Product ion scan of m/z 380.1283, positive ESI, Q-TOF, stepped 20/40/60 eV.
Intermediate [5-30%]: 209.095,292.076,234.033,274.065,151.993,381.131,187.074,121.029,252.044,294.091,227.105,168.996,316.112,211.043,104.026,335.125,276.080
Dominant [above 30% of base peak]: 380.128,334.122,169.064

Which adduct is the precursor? [M+H]+. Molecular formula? C17H21N3O5S. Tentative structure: CC(C)S(=O)(=O)c1ccc(C(=O)Nc2ccn(C(C)(C)C(=O)O)n2)cc1.
